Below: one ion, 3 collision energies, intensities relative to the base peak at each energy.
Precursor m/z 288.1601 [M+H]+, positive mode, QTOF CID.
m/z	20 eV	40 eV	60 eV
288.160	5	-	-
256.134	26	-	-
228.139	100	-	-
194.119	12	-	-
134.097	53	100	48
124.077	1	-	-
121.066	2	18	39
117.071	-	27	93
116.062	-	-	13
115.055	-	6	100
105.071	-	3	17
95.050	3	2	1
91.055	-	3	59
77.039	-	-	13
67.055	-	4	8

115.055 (C9H7+) becomes the base peak at high energy, while 228.139 (C15H18NO+) holds that role at low energy.
- Give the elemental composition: C17H21NO3
- Which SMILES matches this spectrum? COC(=O)C(C)(CNC(=O)C1CC=CC1)c1ccccc1
